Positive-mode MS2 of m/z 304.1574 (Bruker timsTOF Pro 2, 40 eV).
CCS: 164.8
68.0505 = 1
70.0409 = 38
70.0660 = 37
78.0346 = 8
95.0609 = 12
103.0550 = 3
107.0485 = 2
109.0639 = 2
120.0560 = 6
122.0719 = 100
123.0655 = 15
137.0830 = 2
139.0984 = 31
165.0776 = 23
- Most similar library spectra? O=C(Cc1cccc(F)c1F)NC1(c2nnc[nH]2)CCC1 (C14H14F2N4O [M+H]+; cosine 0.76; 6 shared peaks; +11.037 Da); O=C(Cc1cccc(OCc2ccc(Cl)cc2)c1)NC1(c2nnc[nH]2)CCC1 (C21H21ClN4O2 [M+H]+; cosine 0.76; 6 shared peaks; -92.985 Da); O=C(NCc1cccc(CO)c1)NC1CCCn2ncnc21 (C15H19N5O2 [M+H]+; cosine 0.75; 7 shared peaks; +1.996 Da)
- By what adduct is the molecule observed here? [M+H]+
- Formula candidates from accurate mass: C15H18FN5O (+1.9 ppm), C14H23ClFN3O (-4.1 ppm), C9H23ClFN5O3 (+9.2 ppm); 22 CHNOPSFCl formulas within 10 ppm
- What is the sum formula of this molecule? C15H18FN5O
- Resolved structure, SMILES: N1(C(=O)NCCc2ccc(F)cc2)CCCC1c1nc[nH]n1
